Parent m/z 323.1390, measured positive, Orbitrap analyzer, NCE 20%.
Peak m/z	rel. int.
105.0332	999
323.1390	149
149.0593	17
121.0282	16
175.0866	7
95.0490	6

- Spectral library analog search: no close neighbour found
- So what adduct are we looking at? [M+H]+
- Formulas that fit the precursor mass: C19H18N2O3 (-0.1 ppm), C7H18F4N8S (+1.9 ppm), C11H22N4O5S (+2.0 ppm), C8H21ClF2N6O3 (-4.5 ppm); 23 CHNOPSFCl formulas within 5 ppm
- Molecular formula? C19H18N2O3
- Peak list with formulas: 105.0332 C7H5O+
- Any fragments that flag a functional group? 105.0332 = benzoyl
- Structural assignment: N#CCCN(CC1COc2ccccc2O1)C(=O)c1ccccc1
